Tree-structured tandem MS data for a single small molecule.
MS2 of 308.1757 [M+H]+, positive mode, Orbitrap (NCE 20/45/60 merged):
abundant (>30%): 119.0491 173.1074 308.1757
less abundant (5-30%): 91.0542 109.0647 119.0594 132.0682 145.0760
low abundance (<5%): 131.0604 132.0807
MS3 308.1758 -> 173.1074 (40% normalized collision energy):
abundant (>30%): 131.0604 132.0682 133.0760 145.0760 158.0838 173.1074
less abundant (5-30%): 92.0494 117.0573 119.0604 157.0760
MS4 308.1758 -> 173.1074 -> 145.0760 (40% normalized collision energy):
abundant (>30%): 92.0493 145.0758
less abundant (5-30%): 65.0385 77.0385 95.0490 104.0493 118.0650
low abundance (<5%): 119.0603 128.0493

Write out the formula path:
C19H22N3O+ -(C8H9NO)-> C11H13N2+ -(C2H4)-> C9H9N2+
{"formula": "C19H21N3O", "smiles": "CCCn1c(CNC(=O)c2cccc(C)c2)nc2ccccc21"}
